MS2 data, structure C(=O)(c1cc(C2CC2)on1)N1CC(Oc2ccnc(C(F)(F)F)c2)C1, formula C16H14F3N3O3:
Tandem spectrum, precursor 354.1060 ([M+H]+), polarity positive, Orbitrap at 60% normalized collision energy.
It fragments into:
| m/z | rel. int. | ion |
|---|---|---|
| 154.0497 | 100 |  |
| 69.0333 | 88 | C4H5O+ |
| 55.0541 | 8 |  |
| 82.0285 | 7 | C4H4NO+ |
| 53.0384 | 7 |  |
| 65.0384 | 6 |  |
| 56.0493 | 6 | C3H6N+ |
| 67.0540 | 5 |  |
